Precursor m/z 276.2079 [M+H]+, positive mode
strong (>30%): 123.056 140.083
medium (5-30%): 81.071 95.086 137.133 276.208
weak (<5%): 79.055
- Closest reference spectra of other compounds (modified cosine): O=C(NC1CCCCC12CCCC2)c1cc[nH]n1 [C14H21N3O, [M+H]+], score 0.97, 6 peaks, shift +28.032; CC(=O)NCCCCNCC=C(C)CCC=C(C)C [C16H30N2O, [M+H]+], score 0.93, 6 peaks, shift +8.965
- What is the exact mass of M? 275.1998
- Provide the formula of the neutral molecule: C16H25N3O
- Any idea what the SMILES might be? Cc1[nH]nc(C(=O)NC2CCCCC23CCCC3)c1C
- Which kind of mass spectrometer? Bruker timsTOF Pro 2
- Which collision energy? 20/40/60 eV combined
- Collision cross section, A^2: 167.0
